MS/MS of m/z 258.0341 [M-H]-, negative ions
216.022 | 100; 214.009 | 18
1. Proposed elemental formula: C12H9N3O2S
2. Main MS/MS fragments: 216.022 C10H6N3OS-; 214.009 C10H4N3OS-
3. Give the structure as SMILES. O=c1[nH]c(-c2ccon2)nc2sc3c(c12)CCC3
4. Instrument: Bruker timsTOF Pro 2
5. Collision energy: 40 eV
6. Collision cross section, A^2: 157.6
